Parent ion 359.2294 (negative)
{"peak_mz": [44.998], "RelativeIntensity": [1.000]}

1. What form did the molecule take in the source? [M+HCOO]-
2. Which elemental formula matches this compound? C15H30N4O3
3. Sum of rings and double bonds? 3
4. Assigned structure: COCCNC(=O)NCC1CCN(C(=O)NC(C)(C)C)CC1
5. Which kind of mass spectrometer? Orbitrap ID-X
6. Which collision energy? 20% (normalized)
